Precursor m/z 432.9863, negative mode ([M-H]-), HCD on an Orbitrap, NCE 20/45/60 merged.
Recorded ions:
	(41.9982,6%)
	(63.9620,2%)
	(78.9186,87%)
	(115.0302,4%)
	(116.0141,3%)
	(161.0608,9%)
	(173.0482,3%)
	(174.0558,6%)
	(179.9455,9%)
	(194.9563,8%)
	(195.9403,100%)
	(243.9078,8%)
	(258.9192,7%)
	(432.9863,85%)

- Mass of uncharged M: 433.9936
- Elemental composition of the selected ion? C18H14BrN2O4S-
- Fragment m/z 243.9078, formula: C7H3BrNO2S-
- Formula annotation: C18H15BrN2O4S
- Which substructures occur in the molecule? amide; methoxy; nitrile; sulfonamide; benzene ring; aryl bromide
- Output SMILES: COc1cccc(C2(C(=O)NS(=O)(=O)c3cc(Br)cc(C#N)c3)CC2)c1
